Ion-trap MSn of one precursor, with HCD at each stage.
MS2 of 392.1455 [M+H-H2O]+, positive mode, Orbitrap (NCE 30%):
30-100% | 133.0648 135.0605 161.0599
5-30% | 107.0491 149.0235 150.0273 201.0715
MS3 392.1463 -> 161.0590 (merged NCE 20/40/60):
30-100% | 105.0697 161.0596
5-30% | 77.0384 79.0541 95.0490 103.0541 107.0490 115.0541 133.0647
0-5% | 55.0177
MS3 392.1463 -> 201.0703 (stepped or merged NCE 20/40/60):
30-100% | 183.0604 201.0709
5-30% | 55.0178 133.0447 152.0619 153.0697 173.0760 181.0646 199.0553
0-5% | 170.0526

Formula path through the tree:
C24H20F2NO2+ -(C14H11F2N)-> C10H9O2+
FORMULA	C24H21F2NO3
SMILES	O=C1C(CCC(O)c2ccc(F)cc2)C(c2ccc(O)cc2)N1c1ccc(F)cc1
NAME	Ezetimibe
